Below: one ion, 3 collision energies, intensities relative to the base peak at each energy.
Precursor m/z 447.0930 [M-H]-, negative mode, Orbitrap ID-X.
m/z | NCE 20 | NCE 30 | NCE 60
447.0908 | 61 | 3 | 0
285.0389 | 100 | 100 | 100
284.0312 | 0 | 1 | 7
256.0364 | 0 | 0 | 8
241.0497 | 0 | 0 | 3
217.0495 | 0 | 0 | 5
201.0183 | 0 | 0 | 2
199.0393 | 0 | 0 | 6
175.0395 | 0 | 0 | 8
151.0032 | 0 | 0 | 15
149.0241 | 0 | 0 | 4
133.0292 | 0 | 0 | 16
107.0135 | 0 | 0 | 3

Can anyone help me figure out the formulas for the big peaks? 151.0032 C7H3O4-, 133.0292 C8H5O2-
Which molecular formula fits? C21H20O11
Chemical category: Flavonoids / Flavonoid glycosides
Biosynthetic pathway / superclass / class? Shikimates and Phenylpropanoids; Flavonoids; Flavones
Any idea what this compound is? luteolin-4'-o-glucoside
Assigned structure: O=c1cc(-c2ccc(OC3OC(CO)C(O)C(O)C3O)c(O)c2)oc2cc(O)cc(O)c12
